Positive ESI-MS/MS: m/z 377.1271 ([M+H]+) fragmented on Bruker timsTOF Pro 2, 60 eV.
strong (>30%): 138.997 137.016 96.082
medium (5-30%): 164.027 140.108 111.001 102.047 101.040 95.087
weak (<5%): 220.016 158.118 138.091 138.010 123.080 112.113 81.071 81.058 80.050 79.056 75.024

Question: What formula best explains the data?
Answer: C19H21ClN2O4
Question: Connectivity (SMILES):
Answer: O=C(O)CCC1CCCN(C(=O)Cc2coc(-c3ccc(Cl)cc3)n2)C1
